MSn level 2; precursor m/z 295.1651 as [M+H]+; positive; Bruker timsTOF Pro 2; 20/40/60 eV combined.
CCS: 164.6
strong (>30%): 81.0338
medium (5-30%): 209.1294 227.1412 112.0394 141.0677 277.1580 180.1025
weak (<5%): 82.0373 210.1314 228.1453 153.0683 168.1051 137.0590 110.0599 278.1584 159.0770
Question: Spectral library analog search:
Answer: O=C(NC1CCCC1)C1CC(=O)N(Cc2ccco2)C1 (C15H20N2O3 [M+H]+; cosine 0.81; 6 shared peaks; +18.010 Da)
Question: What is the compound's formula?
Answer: C15H22N2O4
Question: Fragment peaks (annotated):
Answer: 227.1412 C11H19N2O3+, 209.1294 C11H17N2O2+, 141.0677 C6H9N2O2+, 112.0394 C5H6NO2+, 81.0338 C5H5O+
Question: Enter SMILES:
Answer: CCC(C)(O)CNC(=O)C1CC(=O)N(Cc2ccco2)C1
Question: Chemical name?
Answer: 1-[(furan-2-yl)methyl]-N-(2-hydroxy-2-methylbutyl)-5-oxopyrrolidine-3-carboxamide
